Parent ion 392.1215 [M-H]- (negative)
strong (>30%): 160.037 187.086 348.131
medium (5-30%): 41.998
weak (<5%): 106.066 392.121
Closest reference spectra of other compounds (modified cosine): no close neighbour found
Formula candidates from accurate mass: C11H22F3N5O5S (-1.5 ppm), C11H20ClN9O5 (+3.0 ppm), C19H18F3N3O3 (-3.2 ppm), C15H22F3N5S2 (+4.8 ppm); 73 CHNOPSFCl formulas within 5 ppm
Assigned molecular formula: C19H18F3N3O3
Which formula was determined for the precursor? C19H17F3N3O3-
Note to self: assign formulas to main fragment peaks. 348.131 C18H17F3N3O-, 187.086 C11H11N2O-, 160.037 C7H5F3N-
Do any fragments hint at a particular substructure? 41.998 = cyanate
Output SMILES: Cc1ccc(N2CC(CNC(=O)Nc3ccccc3C(F)(F)F)OC2=O)cc1
Which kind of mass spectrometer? Orbitrap ID-X
CE: NCE 15%
